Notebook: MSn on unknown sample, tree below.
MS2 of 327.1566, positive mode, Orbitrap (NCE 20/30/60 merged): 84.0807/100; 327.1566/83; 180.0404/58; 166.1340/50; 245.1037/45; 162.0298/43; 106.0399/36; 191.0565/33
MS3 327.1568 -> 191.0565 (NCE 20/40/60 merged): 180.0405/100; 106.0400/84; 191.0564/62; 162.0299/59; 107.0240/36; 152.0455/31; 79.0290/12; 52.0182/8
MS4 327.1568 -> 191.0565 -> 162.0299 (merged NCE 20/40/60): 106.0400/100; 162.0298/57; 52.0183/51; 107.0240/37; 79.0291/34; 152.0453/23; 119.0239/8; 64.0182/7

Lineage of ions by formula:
C16H19N6O2+ -(C8H12N2)-> C8H7N4O2+ -(CH3N)-> C7H4N3O2+
1. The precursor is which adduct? [M+H]+
2. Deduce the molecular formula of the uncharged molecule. C16H18N6O2
3. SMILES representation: Cc1cnn(C2CCN(C(=O)c3ccnc4[nH]c(=O)[nH]c34)CC2)c1
